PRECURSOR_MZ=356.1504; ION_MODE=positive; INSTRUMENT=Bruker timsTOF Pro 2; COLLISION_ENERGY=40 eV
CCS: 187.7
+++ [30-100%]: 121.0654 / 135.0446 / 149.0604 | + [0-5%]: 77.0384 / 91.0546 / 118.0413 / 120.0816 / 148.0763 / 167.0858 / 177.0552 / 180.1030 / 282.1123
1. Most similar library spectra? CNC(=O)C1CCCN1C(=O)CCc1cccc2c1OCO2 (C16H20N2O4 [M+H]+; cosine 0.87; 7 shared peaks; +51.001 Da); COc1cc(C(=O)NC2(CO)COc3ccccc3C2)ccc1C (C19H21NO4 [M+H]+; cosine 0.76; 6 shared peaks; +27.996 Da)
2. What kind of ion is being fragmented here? [M+H]+
3. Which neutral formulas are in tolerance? C15H22ClF4N3 (-2.0 ppm), C20H21NO5 (+3.2 ppm), C12H23ClF5N3O (-5.2 ppm), C16H23FN3O3P (-8.4 ppm); 60 CHNOPSFCl formulas within 10 ppm
4. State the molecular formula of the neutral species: C20H21NO5
5. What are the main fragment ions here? 149.0604 C9H9O2+; 135.0446 C8H7O2+; 121.0654 C8H9O+
6. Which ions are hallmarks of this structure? 135.0446 = methylenedioxybenzyl or methoxybenzoyl; 91.0546 = benzyl/tropylium; 77.0384 = phenyl
7. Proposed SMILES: c12ccc(CCC(=O)N(C)Cc3ccc(C(=O)OC)cc3)cc1OCO2
